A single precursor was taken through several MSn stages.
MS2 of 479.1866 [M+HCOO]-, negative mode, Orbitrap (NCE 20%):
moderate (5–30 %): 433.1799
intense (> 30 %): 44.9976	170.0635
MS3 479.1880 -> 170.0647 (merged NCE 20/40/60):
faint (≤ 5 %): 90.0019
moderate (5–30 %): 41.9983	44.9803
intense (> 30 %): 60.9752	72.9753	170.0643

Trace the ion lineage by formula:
C24H27N6O3S- -(C16H15N5O2)-> C8H12NOS-
1. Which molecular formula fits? C23H26N6OS
2. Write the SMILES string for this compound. Cc1ccc(-c2cc3c4nnc(SCC(=O)NC5CCCCC5)n4ccn3n2)cc1C
3. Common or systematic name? N-CYCLOHEXYL-2-{[9-(3,4-DIMETHYLPHENYL)PYRAZOLO[1,5-A][1,2,4]TRIAZOLO[3,4-C]PYRAZIN-3-YL]SULFANYL}ACETAMIDE
